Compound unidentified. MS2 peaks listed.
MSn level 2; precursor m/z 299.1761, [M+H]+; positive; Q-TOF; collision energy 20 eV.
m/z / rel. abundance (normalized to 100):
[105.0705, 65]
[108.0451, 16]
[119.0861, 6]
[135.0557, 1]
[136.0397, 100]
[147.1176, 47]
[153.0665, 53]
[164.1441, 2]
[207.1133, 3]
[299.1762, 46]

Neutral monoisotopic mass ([M+H]+): 299.1761 - 1.0073 = 298.1688 Da
24 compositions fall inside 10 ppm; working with C18H22N2O2 (+2.3 ppm; RDBE 9).
Consistent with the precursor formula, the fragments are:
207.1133 C11H15N2O2+, loss of C7H8
153.0665 C7H9N2O2+, loss of C11H14
147.1176 C11H15+, loss of C7H8N2O2
136.0397 C7H6NO2+, loss of C11H17N
119.0861 C9H11+, loss of C9H12N2O2
108.0451 C6H6NO+, loss of C12H17NO
Here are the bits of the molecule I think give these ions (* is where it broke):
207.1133 *C(C)(C)CNC(=O)c1conc1C1CC1
153.0665 *NC(=O)c1conc1C1CC1
147.1176 *CC(C)(C)c1cccc(C)c1
136.0397 *C(=O)c1conc1C1CC1
Hence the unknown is Cc1cccc(C(C)(C)CNC(=O)c2conc2C2CC2)c1, corresponding to C18H22N2O2.
